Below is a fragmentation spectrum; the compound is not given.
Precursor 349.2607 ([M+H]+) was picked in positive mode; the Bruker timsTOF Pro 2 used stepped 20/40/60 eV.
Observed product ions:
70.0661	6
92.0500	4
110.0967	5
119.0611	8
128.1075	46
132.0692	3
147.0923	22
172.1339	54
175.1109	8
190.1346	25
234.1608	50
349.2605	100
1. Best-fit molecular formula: C19H32N4O2
2. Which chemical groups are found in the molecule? alcohol, tertiary amine, pyridine, piperazine, morpholine
3. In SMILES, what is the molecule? Cc1ccncc1N1CCN(CC(O)CN2CC(C)OC(C)C2)CC1
